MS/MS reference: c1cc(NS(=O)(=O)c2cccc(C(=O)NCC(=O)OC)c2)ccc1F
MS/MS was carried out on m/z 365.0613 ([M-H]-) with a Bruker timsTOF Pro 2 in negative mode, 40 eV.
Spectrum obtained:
m/z:
109.0337,110.0413,131.0376,132.0462,147.0324,159.0325,195.0002,241.0788,249.0281,275.0310,289.0462,305.0412
Abundance:
75,525,121,72,93,999,69,110,368,129,89,143
